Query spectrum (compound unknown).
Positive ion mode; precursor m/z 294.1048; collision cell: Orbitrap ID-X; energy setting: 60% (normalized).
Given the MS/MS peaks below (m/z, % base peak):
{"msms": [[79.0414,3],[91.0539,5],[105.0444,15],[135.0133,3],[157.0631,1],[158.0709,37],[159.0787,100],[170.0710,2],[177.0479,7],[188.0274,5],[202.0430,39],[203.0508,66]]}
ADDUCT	[M+H]+
PRECURSOR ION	C17H16N3S+
FRAGMENTS	203.0508 C10H9N3S+, 202.0430 C10H8N3S+, 188.0274 C9H6N3S+, 158.0709 C9H8N3+, 91.0539 C7H7+, 79.0414 C5H5N+
DIAGNOSTIC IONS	91.0539 = benzyl/tropylium
FORMULA	C17H15N3S
SMILES	Cc1cc(SCc2ccccc2)nc(-c2cccnc2)n1
